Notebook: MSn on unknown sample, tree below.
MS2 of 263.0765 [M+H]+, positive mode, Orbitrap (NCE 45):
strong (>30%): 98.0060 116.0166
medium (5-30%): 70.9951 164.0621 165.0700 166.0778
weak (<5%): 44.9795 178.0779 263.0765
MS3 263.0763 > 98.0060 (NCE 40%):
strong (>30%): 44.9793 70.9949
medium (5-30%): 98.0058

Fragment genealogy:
C12H12FN4S+ -(C8H8FN3)-> C4H4NS+
Q: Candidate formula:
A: C12H11FN4S
Q: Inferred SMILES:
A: Cn1c(NCc2cscn2)nc2c(F)cccc21
